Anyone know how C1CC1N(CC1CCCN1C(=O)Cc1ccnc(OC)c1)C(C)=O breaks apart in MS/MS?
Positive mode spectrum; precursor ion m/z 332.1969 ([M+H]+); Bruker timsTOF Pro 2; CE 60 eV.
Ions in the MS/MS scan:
79.0416/11.1 <C5H5N+>
84.0807/60.8 <C5H10N+>
90.0340/42.0 <C6H4N+>
91.0181/11.8 <C6H3O+>
94.0653/4.5 <C6H8N+>
107.0367/10.6 <C6H5NO+>
118.0289/63.1 <C7H4NO+>
122.0595/4.8 <C7H8NO+>
126.0916/43.1 <C7H12NO+>
135.0318/32.2 <C7H5NO2+>
150.0552/100.0 <C8H8NO2+>
165.1391/4.2 <C10H17N2+>
